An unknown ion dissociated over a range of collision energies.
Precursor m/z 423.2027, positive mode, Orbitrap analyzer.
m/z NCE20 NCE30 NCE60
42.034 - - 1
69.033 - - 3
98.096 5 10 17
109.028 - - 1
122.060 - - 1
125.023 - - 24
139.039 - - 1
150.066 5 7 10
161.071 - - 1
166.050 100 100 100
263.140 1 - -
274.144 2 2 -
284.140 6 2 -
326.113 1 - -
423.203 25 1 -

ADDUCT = [M+H]+
FORMULA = C23H26N4O4
SMILES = COc1cc(=O)n(C)cc1C(=O)N1CCC(Cn2c(C)nc3ccccc3c2=O)CC1
